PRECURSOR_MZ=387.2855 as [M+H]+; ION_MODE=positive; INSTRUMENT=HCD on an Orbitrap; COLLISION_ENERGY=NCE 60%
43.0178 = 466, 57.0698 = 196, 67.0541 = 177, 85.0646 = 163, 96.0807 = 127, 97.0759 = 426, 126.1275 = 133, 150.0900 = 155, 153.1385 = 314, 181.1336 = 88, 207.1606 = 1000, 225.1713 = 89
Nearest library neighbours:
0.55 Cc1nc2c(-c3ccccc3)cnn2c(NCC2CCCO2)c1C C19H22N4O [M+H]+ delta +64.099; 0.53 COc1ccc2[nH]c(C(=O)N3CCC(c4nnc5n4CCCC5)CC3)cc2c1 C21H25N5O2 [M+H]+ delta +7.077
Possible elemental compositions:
C16H34F4N6 (+0.3 ppm), C23H43ClS (+2.1 ppm), C21H34N6O (-3.1 ppm); 10 CHNOPSFCl formulas within 5 ppm
Elemental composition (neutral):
C21H34N6O
Main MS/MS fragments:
207.1606 C11H19N4+; 150.0900 C7H10N4+; 126.1275 C8H16N+; 97.0759 C5H9N2+; 85.0646 C5H9O+; 67.0541 C5H7+; 57.0698 C4H9+; 43.0178 C2H3O+
Which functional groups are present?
pyrrolidine, pyrazole
Report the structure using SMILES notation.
Cc1cc(C)n(Cc2nnc(N3CCC(C(C)(C)C)C3)n2CC2CCCO2)n1
